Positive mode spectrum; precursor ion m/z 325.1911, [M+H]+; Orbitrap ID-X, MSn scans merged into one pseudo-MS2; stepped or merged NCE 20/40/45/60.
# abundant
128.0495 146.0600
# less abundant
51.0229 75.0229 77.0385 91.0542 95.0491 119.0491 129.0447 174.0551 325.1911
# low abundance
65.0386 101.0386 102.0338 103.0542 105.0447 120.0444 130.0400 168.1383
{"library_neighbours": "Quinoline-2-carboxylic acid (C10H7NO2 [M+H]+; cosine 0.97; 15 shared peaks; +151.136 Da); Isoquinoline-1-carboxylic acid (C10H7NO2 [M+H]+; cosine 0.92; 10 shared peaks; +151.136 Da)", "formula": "C20H24N2O2", "diagnostic_ions": "77.0385 = phenyl", "rdbe": "10", "groups": "amide; benzene ring; pyridine; piperidine", "smiles": "O=C(c1nccc2ccccc12)N1CCC(C2CCOCC2)CC1"}
